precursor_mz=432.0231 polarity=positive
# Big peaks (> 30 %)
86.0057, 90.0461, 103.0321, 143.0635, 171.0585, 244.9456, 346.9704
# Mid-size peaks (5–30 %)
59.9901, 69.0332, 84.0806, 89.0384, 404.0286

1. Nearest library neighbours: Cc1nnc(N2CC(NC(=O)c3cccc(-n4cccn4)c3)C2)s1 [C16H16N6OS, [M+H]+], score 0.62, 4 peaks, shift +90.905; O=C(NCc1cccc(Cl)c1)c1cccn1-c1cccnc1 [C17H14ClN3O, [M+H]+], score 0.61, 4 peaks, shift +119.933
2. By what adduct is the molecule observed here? [M+H]+
3. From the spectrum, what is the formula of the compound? C15H18IN3O2S
4. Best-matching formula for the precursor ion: C15H19IN3O2S+
5. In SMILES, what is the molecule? O=C1NCCN(C(=S)NC(=O)c2ccc(C)c(I)c2)C1CC
6. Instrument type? Orbitrap ID-X, MSn scans merged into one pseudo-MS2
7. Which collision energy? stepped or merged NCE 15/20/40/60
